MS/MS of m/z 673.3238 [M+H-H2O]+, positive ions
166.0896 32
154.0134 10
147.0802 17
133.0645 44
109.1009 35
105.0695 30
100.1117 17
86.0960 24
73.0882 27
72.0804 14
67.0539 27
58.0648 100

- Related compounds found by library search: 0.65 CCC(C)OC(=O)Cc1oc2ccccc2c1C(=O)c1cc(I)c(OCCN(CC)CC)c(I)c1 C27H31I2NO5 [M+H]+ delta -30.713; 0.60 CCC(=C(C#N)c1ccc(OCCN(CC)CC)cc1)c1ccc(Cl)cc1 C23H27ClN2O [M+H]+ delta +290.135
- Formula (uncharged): C34H50N4O9S
- Key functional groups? lactone; lactam; sulfone; ketone; alcohol; tertiary amine; pyrrolidine
- Can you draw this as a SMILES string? CCN(CC)CCS(=O)(=O)C1CCN2C(=O)c3coc(n3)CC(=O)CC(O)C=C(C)C=CCNC(=O)C=CC(C)C(C(C)C)OC(=O)C12
- Name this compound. Dalfopristin
- Which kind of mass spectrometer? Orbitrap ID-X
- Energy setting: NCE 60%
